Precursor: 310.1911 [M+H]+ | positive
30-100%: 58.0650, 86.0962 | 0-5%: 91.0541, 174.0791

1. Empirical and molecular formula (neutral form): C19H23N3O
2. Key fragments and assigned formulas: 91.0541 C7H7+, 86.0962 C5H12N+, 58.0650 C3H8N+
3. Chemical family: Benzopyrazoles / Indazoles
4. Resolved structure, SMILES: CN(C)CCCOc1nn(Cc2ccccc2)c2ccccc12
5. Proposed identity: Benzydamine
6. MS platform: Orbitrap ID-X
7. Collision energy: NCE 60%
